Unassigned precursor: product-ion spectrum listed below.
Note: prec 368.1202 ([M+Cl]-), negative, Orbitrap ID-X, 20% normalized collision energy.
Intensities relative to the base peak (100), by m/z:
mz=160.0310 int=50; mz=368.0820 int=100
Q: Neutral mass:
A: 333.1511
Q: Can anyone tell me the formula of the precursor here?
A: C17H23ClN3O2S-
Q: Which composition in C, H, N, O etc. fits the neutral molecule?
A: C17H23N3O2S
Q: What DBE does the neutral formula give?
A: 8
Q: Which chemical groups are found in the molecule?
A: amide, urea, thioether, benzene ring, piperidine
Q: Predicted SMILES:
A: NC(=O)NCC1CCCN(C(=O)C2CCSc3ccccc32)C1
